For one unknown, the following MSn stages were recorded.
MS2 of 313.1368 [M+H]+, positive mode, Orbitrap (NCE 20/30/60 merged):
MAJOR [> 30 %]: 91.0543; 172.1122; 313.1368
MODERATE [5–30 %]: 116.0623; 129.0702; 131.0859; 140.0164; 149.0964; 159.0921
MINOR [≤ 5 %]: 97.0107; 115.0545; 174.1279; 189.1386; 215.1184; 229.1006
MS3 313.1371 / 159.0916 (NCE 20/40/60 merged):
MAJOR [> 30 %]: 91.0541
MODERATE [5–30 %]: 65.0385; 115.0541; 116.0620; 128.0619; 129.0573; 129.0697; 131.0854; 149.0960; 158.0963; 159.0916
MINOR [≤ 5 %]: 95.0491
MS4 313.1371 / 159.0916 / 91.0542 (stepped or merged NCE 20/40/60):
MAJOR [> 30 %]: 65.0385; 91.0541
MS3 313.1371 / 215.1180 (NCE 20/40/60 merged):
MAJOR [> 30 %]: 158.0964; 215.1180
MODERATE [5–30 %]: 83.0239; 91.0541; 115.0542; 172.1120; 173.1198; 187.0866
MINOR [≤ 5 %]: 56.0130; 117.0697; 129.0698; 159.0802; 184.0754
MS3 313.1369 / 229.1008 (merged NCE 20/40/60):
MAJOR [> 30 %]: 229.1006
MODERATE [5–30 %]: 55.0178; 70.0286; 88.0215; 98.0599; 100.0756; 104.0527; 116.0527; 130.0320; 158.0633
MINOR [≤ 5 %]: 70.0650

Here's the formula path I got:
C18H21N2OS+, minus C8H10OS gives C10H11N2+, minus C3H4N2 gives C7H7+
C18H21N2OS+, minus C5H6S gives C13H15N2O+
1. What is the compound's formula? C18H20N2OS
2. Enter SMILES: c1(CC(=O)NN=C(C)c2ccc3c(c2)CCCC3)cccs1
